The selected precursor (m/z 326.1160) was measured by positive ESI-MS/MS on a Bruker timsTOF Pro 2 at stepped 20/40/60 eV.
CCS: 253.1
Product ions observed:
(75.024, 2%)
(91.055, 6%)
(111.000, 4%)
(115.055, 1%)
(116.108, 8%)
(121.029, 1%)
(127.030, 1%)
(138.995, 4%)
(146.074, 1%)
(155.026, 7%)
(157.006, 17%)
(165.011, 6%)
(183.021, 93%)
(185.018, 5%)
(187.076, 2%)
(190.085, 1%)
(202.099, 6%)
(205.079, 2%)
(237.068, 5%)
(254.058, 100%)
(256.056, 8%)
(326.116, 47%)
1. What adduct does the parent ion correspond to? [M+H]+
2. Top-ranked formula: C16H20ClNO4
3. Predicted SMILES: CC1(C)COCCN1C(=O)Cc1cc(Cl)c2c(c1)OCCO2
